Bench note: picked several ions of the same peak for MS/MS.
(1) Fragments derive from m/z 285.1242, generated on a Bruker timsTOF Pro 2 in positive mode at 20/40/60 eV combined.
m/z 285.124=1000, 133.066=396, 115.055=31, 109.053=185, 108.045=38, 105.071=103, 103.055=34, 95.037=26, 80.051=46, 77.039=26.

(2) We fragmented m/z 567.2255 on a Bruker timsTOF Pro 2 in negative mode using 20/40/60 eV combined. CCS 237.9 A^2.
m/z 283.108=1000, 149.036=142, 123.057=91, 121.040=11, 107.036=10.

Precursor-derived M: 284.1169 from 285.1242 as [M+H]+, 284.1164 from 567.2255 as [2M-H]-.
FORMULA: C16H16N2O3
FRAGMENTS: from the [2M-H]- precursor, 283.108 C16H15N2O3-, 149.036 C7H5N2O2-, 123.057 C6H7N2O-
SMILES: O=C(NCc1cncc(O)c1)C1OCCc2ccccc21
